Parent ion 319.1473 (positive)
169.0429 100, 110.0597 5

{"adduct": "[M+H]+", "formula": "C17H22N2O2S", "smiles": "Cc1ccc(C(C)C)c(OCCSc2nc(=O)cc(C)[nH]2)c1", "instrument": "Orbitrap ID-X", "collision_energy": "30% (normalized)"}
